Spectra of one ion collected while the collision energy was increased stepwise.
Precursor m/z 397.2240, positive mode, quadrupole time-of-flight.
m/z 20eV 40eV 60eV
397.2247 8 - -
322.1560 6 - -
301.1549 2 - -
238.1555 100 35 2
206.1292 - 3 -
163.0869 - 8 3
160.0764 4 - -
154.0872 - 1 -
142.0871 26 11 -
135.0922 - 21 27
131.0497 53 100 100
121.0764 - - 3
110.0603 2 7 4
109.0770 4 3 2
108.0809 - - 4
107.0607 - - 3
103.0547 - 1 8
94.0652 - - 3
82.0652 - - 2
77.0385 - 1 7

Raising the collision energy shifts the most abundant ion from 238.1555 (C12H20N3O2+) to 131.0497 (C9H7O+).
- Give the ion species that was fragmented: [M+H]+
- Composition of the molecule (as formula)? C22H28N4O3
- Elucidated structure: COCCN1C(=O)CC(CNCc2cc3ccccc3o2)C1c1cnn(C)c1C
